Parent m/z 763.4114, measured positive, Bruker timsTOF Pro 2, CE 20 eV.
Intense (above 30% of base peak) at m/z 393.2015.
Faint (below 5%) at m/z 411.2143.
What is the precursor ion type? [2M+Na]+. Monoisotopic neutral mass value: 370.2117. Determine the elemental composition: C19H26N6O2. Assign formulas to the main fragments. 393.2015 C19H26N6NaO2+.
